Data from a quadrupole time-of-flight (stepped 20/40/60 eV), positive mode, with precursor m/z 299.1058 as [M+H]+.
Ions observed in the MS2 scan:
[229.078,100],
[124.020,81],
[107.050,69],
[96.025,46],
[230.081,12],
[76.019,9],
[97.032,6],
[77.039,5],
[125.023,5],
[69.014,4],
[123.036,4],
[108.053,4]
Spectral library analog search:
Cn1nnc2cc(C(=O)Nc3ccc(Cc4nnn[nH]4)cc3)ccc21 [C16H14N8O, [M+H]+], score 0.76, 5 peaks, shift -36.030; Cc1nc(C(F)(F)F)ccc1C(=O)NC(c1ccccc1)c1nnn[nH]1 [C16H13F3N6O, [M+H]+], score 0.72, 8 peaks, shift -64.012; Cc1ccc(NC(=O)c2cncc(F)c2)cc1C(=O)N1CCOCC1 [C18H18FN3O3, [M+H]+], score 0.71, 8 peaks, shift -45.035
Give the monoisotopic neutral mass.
298.0978
Empirical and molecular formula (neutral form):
C14H11FN6O
Assign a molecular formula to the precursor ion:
C14H12FN6O+
Best-matching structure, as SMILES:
c1(NC(=O)c2ccncc2F)ccc(Cc2nnn[nH]2)cc1
